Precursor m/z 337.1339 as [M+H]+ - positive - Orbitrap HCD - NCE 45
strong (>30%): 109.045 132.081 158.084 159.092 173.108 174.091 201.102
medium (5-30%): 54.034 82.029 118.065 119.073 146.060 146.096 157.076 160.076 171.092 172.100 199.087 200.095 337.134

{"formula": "C20H17FN2O2", "smiles": "Cc1cc(-c2ccc3c(c2)CCN3C(=O)Cc2ccc(F)cc2)on1", "name": "2-(4-FLUOROPHENYL)-1-[5-(3-METHYL-1,2-OXAZOL-5-YL)-2,3-DIHYDRO-1H-INDOL-1-YL]ETHAN-1-ONE"}
